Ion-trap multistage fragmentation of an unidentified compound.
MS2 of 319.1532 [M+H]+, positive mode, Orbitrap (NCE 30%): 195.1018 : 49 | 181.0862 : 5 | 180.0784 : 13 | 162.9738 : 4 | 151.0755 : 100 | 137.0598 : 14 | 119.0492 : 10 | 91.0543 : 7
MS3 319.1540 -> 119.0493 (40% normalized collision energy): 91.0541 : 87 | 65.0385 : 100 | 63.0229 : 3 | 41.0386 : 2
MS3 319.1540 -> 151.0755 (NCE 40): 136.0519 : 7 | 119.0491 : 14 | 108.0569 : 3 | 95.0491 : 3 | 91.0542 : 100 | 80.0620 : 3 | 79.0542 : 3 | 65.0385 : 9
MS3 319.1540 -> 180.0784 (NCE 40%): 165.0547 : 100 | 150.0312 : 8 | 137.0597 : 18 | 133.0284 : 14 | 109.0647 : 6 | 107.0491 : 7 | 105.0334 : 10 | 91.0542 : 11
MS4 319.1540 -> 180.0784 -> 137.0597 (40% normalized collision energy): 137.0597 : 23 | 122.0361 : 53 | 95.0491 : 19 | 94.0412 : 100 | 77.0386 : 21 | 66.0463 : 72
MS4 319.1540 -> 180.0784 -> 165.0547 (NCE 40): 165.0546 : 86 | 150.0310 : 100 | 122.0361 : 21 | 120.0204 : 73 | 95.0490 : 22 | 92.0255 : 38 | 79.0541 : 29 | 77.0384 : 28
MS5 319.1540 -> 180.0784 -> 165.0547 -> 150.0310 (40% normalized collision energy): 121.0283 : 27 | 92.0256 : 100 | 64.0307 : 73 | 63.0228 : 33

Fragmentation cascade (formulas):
C18H23O5+ -(C10H16O4)-> C8H7O+
C18H23O5+ -(C9H12O3)-> C9H11O2+
C18H23O5+ -(C8H11O2)-> C10H12O3+ -(C2H3O)-> C8H9O2+
C18H23O5+ -(C8H11O2)-> C10H12O3+ -(CH3)-> C9H9O3+ -(CH3)-> C8H6O3+
1. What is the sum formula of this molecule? C18H22O5
2. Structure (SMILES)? COc1ccc(CCc2cc(OC)c(OC)c(OC)c2)cc1O
3. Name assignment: Erianin
4. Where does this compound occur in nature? Dendrobium chrysotoxum, Dendrobium thyrsiflorum, Dendrobium officinale
